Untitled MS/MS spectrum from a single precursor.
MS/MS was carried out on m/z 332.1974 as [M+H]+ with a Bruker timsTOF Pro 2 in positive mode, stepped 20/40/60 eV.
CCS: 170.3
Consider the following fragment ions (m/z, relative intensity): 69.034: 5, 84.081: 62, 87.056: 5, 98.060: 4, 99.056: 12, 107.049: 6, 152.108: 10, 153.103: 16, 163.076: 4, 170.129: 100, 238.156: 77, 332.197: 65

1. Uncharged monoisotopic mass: 331.1896
2. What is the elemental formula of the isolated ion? C18H26N3O3+
3. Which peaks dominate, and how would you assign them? 238.156 C12H20N3O2+; 170.129 C8H16N3O+; 153.103 C8H13N2O+; 152.108 C9H14NO+; 107.049 C7H7O+; 99.056 C4H7N2O+; 84.081 C5H10N+; 69.034 C4H5O+
4. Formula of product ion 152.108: C9H14NO+
5. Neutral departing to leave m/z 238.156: C6H6O
6. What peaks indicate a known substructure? 84.081 = tetrahydropyridinium (piperidine type)
7. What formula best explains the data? C18H25N3O3
8. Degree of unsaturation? 8
9. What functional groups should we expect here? amide, urea, benzene ring, piperidine
10. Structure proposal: C1(=O)NCCN1C1CCCN(C(=O)CCCOc2ccccc2)C1
